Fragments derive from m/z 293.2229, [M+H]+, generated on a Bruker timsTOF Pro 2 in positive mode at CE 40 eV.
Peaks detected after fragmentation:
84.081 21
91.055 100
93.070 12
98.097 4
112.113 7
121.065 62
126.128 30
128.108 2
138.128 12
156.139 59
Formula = C17H28N2O2
Smiles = COc1ccccc1CNC1CCN(CC(C)(C)O)CC1
Name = 1-(4-{[(2-methoxyphenyl)methyl]amino}piperidin-1-yl)-2-methylpropan-2-ol
